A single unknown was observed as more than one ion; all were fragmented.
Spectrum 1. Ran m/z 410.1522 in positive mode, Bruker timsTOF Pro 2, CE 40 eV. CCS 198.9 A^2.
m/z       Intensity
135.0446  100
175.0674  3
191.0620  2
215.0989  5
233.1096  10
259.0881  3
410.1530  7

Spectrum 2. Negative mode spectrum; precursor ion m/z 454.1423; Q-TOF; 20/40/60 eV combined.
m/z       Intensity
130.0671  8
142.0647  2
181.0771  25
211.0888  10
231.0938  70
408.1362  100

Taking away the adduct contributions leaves 409.1449 from 410.1522 as [M+H]+, 409.1441 from 454.1423 as [M+HCOO]-.
{"formula": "C22H20FN3O4", "fragments": "from the [M+H]+ precursor, 233.1096 C13H14FN2O+; 215.0989 C13H12FN2+", "smiles": "c1c(CNC(=O)C2CCOC2c2cnn(-c3ccccc3F)c2)ccc2c1OCO2", "name": "(2S,3S)-N-[(1,3-dioxaindan-5-yl)methyl]-2-[1-(2-fluorophenyl)-1H-pyrazol-4-yl]oxolane-3-carboxamide"}
